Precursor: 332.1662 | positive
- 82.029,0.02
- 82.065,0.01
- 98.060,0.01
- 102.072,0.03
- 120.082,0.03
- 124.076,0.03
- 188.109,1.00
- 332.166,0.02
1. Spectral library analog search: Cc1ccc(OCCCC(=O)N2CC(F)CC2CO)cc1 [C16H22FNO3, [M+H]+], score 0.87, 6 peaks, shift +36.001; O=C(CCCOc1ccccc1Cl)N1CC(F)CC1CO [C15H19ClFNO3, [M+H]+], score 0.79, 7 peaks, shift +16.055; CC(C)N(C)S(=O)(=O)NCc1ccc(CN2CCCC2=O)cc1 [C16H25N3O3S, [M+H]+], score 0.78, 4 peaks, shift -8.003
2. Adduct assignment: [M+H]+
3. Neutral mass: 331.1584
4. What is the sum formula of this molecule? C19H22FNO3
5. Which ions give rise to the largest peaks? 188.109 C9H15FNO2+
6. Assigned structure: c12ccccc1c(OCCCC(=O)N1CC(F)CC1CO)ccc2
7. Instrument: Bruker timsTOF Pro 2
8. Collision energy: 20/40/60 eV combined
9. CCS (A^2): 167.3
